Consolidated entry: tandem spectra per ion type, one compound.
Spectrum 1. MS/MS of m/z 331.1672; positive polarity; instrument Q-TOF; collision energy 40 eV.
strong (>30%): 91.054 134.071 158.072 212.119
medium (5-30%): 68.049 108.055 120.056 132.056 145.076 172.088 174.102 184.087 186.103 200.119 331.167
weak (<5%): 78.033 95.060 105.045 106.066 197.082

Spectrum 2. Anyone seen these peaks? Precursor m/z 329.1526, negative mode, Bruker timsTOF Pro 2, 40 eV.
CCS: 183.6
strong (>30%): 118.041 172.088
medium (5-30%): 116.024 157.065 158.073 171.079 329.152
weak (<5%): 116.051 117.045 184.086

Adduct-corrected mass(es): 330.1599 from 331.1672 as [M+H]+, 330.1599 from 329.1526 as [M-H]-.
Formula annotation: C19H18N6
Exercise: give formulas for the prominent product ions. from the [M-H]- precursor, 172.088 C10H10N3-, 171.079 C10H9N3-, 158.073 C9H8N3-, 157.065 C9H7N3-, 118.041 C6H4N3-
Substance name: 2-({3-benzyl-5H,6H,7H,8H-[1,2,4]triazolo[4,3-a]pyridin-6-yl}amino)pyridine-3-carbonitrile
Structure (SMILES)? N#Cc1cccnc1NC1CCc2nnc(Cc3ccccc3)n2C1
